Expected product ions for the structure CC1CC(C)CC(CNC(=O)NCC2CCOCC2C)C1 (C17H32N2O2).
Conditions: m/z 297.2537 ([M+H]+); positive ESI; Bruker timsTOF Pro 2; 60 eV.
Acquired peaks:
(65.040 3)[C5H5+] (67.055 37)[C5H7+] (69.071 28)[C5H9+]
(71.050 38)[C4H7O+] (77.039 9)[C6H5+] (79.055 14)[C6H7+]
(80.064 4)[C6H8+] (81.071 9)[C6H9+] (83.087 100)[C6H11+]
(91.055 7) (93.071 20)[C7H9+] (95.086 94)[C7H11+]
(113.097 87)[C7H13O+]
